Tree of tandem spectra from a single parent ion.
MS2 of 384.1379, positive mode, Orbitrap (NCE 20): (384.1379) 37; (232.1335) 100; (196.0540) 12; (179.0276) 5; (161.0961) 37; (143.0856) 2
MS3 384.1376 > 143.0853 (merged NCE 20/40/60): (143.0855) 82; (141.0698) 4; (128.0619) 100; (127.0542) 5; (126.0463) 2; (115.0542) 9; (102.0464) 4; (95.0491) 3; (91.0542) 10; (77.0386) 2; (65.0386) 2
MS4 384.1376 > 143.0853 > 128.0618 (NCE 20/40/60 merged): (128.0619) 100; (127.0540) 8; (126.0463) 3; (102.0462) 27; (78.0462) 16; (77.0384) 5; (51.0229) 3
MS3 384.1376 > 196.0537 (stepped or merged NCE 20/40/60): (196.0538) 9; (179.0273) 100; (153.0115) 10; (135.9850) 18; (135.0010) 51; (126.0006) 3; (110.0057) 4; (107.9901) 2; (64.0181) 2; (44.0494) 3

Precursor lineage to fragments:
C20H22N3O3S+ -(C9H11N3O3S)-> C11H11+ -(CH3)-> C10H8+
C20H22N3O3S+ -(C12H12O2)-> C8H10N3OS+
adduct: [M+H]+
formula: C20H21N3O3S
smiles: O=C(NCCn1cnc2ccsc2c1=O)C1(c2ccccc2)CCOCC1
